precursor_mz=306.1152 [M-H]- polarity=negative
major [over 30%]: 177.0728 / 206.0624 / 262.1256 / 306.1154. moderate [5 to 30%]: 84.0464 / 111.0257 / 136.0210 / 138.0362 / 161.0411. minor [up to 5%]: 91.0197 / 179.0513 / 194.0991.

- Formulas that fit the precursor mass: C16H18FNO4 (+1.6 ppm), C12H23ClN3O2P (+2.7 ppm), C11H22ClN5OS (-2.9 ppm), C19H17NO3 (+5.3 ppm), C14H26ClNS2 (+9.6 ppm); 35 CHNOPSFCl formulas within 10 ppm
- From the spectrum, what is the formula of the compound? C16H18FNO4
- Main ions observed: 262.1256 C15H17FNO2-; 206.0624 C11H9FNO2-; 177.0728 C11H10FO-; 161.0411 C10H6FO-; 138.0362 C7H5FNO-; 136.0210 C7H3FNO-; 111.0257 C6H4FO-; 84.0464 C4H6NO-
- Which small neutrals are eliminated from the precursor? CO2 (carbon dioxide) to 262.1256
- Structure, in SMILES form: C1(C)(C)CC(NC(=O)C2(C(=O)O)CC2)c2ccc(F)cc2O1
- MS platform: Bruker timsTOF Pro 2
- Energy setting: 20/40/60 eV combined
- Collision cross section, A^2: 176.7
